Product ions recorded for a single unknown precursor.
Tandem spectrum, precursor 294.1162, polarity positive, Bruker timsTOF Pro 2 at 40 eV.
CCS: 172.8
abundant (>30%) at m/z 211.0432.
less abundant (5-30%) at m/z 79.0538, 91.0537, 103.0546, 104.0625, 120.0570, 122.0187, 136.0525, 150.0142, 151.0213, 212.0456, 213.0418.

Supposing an [M+H-H2O]+ ion, M works out to 294.1162 + 17.0033 = 311.1195 Da.
Entry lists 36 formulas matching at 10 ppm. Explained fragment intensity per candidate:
C13H15F2N5O2 +0.3 ppm, 73%
C8H21N7O2S2 -1.1 ppm, 74%
C15H21NO4S +1.2 ppm, 88%
Fragment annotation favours C15H21NO4S, with a +1.2 ppm error and RDBE of 6.
Major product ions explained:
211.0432 C10H11O3S+, loss of C5H9N
151.0213 C8H7OS+, loss of C7H13NO2
150.0142 C8H6OS+, loss of C7H14NO2
122.0187 C7H6S+, loss of C8H14NO3
104.0625 C8H8+, loss of C7H12NO3S
103.0546 C8H7+, loss of C7H13NO3S
91.0537 C7H7+, loss of C8H13NO3S; benzyl/tropylium
Best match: CCc1ccc(C(=O)NC2CC(C)(O)C2)cc1S(C)(=O)=O [C15H21NO4S]
